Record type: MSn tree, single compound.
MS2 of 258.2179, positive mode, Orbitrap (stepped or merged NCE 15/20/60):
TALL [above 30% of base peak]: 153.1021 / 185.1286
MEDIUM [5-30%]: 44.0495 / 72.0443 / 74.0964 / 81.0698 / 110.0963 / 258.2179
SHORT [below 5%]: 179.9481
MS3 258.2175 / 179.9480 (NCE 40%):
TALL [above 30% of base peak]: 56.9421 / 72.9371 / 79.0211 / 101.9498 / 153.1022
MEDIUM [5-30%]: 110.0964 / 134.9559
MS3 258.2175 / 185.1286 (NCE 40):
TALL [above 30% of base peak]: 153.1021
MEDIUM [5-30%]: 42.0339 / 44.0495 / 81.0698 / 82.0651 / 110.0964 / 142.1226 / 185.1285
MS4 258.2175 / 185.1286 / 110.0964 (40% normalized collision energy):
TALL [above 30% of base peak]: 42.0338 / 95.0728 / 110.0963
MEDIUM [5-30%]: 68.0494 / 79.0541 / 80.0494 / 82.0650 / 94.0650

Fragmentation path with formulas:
C13H28N3O2+, minus C4H11N gives C9H17N2O2+, minus C2H5NO2 gives C7H12N+
ADDUCT: [M+H]+
FORMULA: C13H27N3O2
SMILES: CCN(CC)C(=O)NCC1(COC)CCNCC1
